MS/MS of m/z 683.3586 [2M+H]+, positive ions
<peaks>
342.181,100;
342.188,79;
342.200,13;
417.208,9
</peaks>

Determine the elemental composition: C16H27N3O3S. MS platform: Bruker timsTOF Pro 2. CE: 20 eV. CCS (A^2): 268.1.
